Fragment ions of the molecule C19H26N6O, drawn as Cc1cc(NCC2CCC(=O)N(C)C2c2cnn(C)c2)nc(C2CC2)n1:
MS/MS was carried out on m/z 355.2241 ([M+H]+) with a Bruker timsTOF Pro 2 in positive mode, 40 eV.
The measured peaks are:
strong (>30%): 162.1030
medium (5-30%): 133.0766 163.1015 194.1297
weak (<5%): 121.0766 150.1033 206.1296
CCS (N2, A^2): 190.8
